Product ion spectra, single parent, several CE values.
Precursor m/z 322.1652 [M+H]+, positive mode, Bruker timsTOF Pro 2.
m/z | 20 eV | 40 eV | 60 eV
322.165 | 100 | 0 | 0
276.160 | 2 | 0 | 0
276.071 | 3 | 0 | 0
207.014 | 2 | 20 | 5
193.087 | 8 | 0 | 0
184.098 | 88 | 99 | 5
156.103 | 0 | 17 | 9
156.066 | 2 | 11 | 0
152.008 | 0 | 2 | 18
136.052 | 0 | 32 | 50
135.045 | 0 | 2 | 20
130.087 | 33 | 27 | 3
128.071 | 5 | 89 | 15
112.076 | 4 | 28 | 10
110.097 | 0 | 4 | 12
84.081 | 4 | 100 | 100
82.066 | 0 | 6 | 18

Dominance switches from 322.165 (C17H24NO5+) to 84.081 (C5H10N+) across the collision energy range.
{"fragments": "184.098 C9H14NO3+, 156.103 C8H14NO2+, 156.066 C7H10NO3+, 136.052 C8H8O2+, 135.045 C8H7O2+, 130.087 C6H12NO2+, 128.071 C6H10NO2+, 112.076 C6H10NO+", "formula": "C17H23NO5", "smiles": "c1c(C)ccc(OCCC(=O)N2CCC(C)(C(=O)O)C2)c1OC"}
